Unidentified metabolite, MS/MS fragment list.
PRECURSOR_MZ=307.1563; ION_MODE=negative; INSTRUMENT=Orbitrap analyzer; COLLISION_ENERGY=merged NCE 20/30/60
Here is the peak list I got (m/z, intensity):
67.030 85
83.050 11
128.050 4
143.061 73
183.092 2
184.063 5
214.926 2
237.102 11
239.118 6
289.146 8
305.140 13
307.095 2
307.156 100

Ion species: [M-H]-. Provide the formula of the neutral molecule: C18H20N4O. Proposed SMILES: OC1CC(Cn2cccn2)CC1Nc1ccnc2ccccc12.
